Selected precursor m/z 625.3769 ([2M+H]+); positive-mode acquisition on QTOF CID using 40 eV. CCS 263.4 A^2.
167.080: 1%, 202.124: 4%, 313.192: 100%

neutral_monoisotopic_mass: 312.1838. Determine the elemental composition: C19H24N2O2. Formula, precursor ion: C38H49N4O4+. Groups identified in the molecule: amide; benzene ring; piperidine. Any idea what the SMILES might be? C1CN(C(=O)c2cc(C(C)C)on2)CCC1(C)c1ccccc1.
